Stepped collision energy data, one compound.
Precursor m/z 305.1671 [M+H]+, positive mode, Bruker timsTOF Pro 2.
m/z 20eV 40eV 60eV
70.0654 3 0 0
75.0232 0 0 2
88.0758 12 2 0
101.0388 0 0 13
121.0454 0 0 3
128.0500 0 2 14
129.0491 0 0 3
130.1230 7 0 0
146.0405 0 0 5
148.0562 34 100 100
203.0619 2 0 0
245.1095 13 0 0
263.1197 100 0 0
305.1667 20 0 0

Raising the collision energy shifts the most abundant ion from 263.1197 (C14H16FN2O2+) to 148.0562 (C9H7FN+).
- Main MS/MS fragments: 263.1197 C14H16FN2O2+; 245.1095 C14H14FN2O+; 148.0562 C9H7FN+; 128.0500 C9H6N+; 101.0388 C8H5+; 88.0758 C4H10NO+
- Anyone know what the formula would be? C17H21FN2O2
- Write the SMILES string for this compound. CC(C)OC1CC(NC(=O)Cc2c[nH]c3cc(F)ccc23)C1
